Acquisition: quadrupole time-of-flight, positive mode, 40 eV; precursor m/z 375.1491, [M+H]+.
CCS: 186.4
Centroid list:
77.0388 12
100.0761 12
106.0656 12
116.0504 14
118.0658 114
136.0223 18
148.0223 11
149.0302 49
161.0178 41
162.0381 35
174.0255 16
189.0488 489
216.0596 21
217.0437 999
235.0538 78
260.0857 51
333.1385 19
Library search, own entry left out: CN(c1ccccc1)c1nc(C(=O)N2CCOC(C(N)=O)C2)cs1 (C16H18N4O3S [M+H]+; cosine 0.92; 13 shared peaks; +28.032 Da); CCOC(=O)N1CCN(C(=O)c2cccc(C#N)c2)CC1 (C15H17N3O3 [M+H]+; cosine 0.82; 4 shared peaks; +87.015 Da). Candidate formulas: C18H22N4O3S (+1.5 ppm), C11H22F3N6O3P (-6.6 ppm), C15H32ClO4PS (-7.8 ppm); 102 CHNOPSFCl formulas within 10 ppm. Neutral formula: C18H22N4O3S. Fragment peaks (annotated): 260.0857 C13H14N3OS+, 235.0538 C11H11N2O2S+, 217.0437 C11H9N2OS+, 189.0488 C10H9N2S+, 161.0178 C8H5N2S+. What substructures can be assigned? amide, aniline nitrogen, benzene ring, morpholine, thiazole. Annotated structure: CC(=O)NCC1CN(C(=O)c2csc(N(C)c3ccccc3)n2)CCO1.
